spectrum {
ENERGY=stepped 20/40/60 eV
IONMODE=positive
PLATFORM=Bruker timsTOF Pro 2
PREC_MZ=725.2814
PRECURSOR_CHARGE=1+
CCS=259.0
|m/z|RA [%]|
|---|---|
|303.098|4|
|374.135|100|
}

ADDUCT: [2M+Na]+
FORMULA: C16H22ClN5O2
RDBE: 8
GROUPS: amide, pyrazole, aryl chloride
SMILES: n1nc(CC)oc1CC1CCC(NC(=O)c2nn(C)c(C)c2Cl)C1
